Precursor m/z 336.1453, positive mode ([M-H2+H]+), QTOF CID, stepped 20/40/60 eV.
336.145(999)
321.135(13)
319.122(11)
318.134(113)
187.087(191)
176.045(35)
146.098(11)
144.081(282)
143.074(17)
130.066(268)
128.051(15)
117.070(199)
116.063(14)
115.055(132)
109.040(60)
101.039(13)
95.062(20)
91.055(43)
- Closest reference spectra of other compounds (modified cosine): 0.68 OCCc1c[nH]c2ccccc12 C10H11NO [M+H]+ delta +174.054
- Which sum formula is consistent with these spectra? C18H19N5O2
- Ion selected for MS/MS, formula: C18H18N5O2+
- Diagnostic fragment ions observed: 91.055 = benzyl/tropylium
- Elucidated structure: Cn1ccc(-c2cc(C(=O)NCC3Cc4ccccc4CN3)no2)n1
